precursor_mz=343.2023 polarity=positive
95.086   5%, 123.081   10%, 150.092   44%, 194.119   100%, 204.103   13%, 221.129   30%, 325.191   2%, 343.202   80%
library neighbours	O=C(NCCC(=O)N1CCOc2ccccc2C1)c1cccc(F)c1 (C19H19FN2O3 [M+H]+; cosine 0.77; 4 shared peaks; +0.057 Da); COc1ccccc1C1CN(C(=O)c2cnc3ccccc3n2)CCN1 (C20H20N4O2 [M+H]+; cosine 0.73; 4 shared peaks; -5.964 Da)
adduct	[M+H]+
formula	C20H26N2O3
precursor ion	C20H27N2O3+
fragments	221.129 C12H17N2O2+, 194.119 C11H16NO2+, 150.092 C9H12NO+
smiles	O=C(NCCC(=O)N1CCOc2ccccc2C1)C1CC2CCC1C2
instrument	Bruker timsTOF Pro 2
collision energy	20 eV
ccs	184.4
